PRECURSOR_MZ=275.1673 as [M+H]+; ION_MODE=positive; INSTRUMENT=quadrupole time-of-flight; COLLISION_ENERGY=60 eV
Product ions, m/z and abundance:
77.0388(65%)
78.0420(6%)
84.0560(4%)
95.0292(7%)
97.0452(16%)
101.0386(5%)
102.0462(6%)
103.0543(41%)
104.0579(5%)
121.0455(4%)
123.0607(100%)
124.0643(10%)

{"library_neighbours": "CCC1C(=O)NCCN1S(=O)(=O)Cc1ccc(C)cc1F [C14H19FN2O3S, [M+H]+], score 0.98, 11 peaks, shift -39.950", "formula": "C15H19FN4", "fragments": "123.0607 C8H8F+, 103.0543 C8H7+, 77.0388 C6H5+", "diagnostic_ions": "77.0388 = phenyl", "rdbe": "8", "groups": "tertiary amine, benzene ring, pyrrolidine, aryl fluoride", "smiles": "Cc1nc(C2CCN(Cc3ccc(F)c(C)c3)C2)n[nH]1"}
